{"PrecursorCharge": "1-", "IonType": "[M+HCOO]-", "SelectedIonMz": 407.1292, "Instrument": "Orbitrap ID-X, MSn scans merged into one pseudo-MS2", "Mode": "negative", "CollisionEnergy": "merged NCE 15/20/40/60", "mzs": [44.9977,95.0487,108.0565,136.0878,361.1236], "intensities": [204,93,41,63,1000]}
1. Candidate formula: C18H20ClFN4O
2. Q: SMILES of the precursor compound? Cc1nnc2n1CC(C(=O)NCC1(c3ccc(F)cc3Cl)CC1)CC2
